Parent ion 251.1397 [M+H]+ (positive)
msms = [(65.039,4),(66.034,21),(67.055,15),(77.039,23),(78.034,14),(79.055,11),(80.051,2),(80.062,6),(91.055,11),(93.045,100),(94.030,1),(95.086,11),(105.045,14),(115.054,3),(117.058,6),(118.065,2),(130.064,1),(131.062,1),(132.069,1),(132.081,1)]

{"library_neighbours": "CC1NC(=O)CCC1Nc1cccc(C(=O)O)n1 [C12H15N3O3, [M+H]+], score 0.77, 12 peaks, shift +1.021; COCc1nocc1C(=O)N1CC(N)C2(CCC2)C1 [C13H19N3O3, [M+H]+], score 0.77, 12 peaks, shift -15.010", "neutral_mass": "250.1317", "candidate_formulas": "C13H18N2O3 (+2.7 ppm), C11H20F2N2S (+3.6 ppm), C7H19N6O2P (+6.8 ppm), C13H18F4 (-8.2 ppm), C13H21ClF2 (+9.7 ppm); 10 CHNOPSFCl formulas within 10 ppm", "formula": "C13H18N2O3", "smiles": "O=C(O)c1cccc(NCC2(CCO)CCC2)n1", "name": "6-({[1-(2-hydroxyethyl)cyclobutyl]methyl}amino)pyridine-2-carboxylic acid", "instrument": "Bruker timsTOF Pro 2", "collision_energy": "60 eV", "ccs": "156.2"}
